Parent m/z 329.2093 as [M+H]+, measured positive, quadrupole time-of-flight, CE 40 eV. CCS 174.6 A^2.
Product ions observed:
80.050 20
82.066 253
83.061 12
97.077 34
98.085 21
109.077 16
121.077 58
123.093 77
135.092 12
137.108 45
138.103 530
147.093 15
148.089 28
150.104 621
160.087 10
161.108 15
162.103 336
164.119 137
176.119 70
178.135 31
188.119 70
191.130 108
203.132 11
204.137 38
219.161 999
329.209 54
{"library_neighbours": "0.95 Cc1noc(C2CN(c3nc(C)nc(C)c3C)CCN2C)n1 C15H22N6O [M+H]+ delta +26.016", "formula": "C17H24N6O", "name": "4-[3-(3-cyclopropyl-1,2,4-oxadiazol-5-yl)-4-methylpiperazin-1-yl]-2,5,6-trimethylpyrimidine", "smiles": "Cc1nc(C)c(C)c(N2CCN(C)C(c3nc(C4CC4)no3)C2)n1"}
